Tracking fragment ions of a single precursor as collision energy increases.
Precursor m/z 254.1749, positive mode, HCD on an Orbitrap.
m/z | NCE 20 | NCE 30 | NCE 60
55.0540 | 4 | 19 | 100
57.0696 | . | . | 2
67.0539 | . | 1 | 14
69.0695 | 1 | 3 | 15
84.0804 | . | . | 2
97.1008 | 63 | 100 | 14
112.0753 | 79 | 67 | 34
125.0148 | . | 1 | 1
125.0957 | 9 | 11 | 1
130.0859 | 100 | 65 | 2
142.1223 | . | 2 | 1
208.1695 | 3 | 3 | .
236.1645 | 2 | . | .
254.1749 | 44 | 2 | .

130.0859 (C6H12NO2+) rules the low-energy spectrum, and 55.0540 (C4H7+) rules the high-energy one.
Adduct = [M+H]+
Fragments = 130.0859 C6H12NO2+; 125.0957 C8H13O+; 112.0753 C6H10NO+; 97.1008 C7H13+; 69.0695 C5H9+; 67.0539 C5H7+; 55.0540 C4H7+
Formula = C14H23NO3
Smiles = O=C(O)C1CCC(NC(=O)C2CCCCCC2)C1
